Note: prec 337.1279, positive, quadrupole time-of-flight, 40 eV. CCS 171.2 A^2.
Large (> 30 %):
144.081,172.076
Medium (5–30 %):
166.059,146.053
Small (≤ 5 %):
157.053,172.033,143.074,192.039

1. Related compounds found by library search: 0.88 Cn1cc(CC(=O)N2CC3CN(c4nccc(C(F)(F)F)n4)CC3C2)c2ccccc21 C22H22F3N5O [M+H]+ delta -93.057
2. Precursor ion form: [M+H]+
3. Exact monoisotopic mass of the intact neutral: 336.1198
4. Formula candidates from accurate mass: C15H22F2O4S (-0.2 ppm), C13H25ClN4S2 (-0.9 ppm), C16H15F3N4O (+2.5 ppm), C19H14F2N4 (+5.9 ppm); 68 CHNOPSFCl formulas within 10 ppm
5. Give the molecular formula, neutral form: C16H15F3N4O
6. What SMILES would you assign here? Cc1c(C(F)(F)F)n[nH]c1NC(=O)Cc1c[nH]c2cccc(C)c12
